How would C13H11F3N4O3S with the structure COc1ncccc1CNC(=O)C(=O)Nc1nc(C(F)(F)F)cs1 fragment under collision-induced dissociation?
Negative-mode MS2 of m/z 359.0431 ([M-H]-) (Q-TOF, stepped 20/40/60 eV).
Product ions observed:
MAJOR (above 30% of base peak) | 166.9898 [C4H2F3N2S-], 311.0429, 339.0373 [C13H9F2N4O3S-], 359.0440 [C13H10F3N4O3S-]
MODERATE (5-30%) | 71.9914, 81.9754 [C3NS-], 126.9772 [C4FN2S-], 145.9754 [C4F2N2S-], 146.9838 [C4HF2N2S-], 168.9749, 188.9816, 291.0361 [C12H8FN4O2S-], 319.0312 [C13H8FN4O3S-]
